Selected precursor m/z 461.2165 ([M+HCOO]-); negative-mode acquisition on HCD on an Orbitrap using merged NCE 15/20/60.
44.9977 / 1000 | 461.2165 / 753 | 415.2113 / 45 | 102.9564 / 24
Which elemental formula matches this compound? C24H32O6. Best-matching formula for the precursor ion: C25H33O8-. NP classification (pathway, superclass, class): Terpenoids / Steroids / Bufadienolides. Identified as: Desacetylcinobufotalin. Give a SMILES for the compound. CC12CCC(O)CC1(O)CCC1C2CCC2(C)C(c3ccc(=O)oc3)C(O)C3OC132.
